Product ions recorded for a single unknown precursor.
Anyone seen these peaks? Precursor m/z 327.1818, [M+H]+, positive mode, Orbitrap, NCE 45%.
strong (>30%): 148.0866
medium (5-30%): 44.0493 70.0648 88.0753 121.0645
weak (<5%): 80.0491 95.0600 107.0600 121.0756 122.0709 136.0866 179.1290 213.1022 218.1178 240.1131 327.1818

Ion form [M+H]+; neutral M computed as 327.1818 - 1.0073 = 326.1745.
Accurate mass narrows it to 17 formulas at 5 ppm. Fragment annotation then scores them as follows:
C18H22N4O2 +0.8 ppm, 100%
C11H22N10S -1.3 ppm, 88%
C15H23FN4O3 -2.7 ppm, 98%
C13H23ClN8 +3.4 ppm, 95%
Fragments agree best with C18H22N4O2, which has 10 rings plus double bonds and a +0.8 ppm error.
Explaining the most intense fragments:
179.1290 C9H15N4+, loss of C9H8O2
148.0866 C8H10N3+, loss of C10H13NO2
121.0756 C7H9N2+, loss of C11H14N2O2
121.0645 C8H9O+, loss of C10H14N4O
70.0648 C4H8N+, loss of C14H15N3O2
44.0493 C2H6N+, loss of C16H17N3O2
The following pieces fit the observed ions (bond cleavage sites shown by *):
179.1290 *N(C)C1CN(c2ccc(C)nn2)C1
148.0866 *C1CN(c2ccc(C)nn2)C1
121.0645 *Cc1cccc(OC)c1
Pretty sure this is 2-(3-methoxyphenyl)-N-methyl-N-[1-(6-methylpyridazin-3-yl)azetidin-3-yl]acetamide, C18H22N4O2, SMILES COc1cccc(CC(=O)N(C)C2CN(c3ccc(C)nn3)C2)c1.
